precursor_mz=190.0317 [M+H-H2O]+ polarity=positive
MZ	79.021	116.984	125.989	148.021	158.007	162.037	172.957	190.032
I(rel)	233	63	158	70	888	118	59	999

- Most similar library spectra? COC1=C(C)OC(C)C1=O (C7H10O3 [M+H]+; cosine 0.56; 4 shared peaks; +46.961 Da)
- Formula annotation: C10H9NO2S
- MS2 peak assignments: 162.037 C9H8NS+; 148.021 C8H6NS+
- Resolved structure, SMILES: O=C(O)CCc1nc2ccccc2s1
- Which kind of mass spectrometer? Orbitrap ID-X
- CE: NCE 20%
